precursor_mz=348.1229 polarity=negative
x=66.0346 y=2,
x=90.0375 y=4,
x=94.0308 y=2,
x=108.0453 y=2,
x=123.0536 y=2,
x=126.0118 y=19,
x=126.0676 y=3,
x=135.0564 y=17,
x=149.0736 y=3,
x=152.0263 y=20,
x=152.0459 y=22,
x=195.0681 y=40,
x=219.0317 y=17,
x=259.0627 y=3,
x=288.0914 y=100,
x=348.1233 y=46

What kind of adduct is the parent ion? [M-H]-
Mass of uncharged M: 349.1306
Candidate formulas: C16H20ClN5O2 (-1.1 ppm), C11H23ClF3N5S (-3.7 ppm), C10H24FN3O7S (-4.9 ppm), C14H25ClN3O3P (-5.8 ppm); 70 CHNOPSFCl formulas within 10 ppm
Deduce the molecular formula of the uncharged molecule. C16H20ClN5O2
Write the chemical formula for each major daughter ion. 152.0459 C6H6N3O2-, 126.0676 C5H8N3O-, 126.0118 C6H5ClN-
Functional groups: amide; methoxy; aniline nitrogen; benzene ring; piperazine; aryl chloride
Putative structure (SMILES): COCc1cn(CC(=O)N2CCN(c3cccc(Cl)c3)CC2)nn1
MS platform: Bruker timsTOF Pro 2
CE: 20/40/60 eV combined
Collision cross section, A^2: 192.3
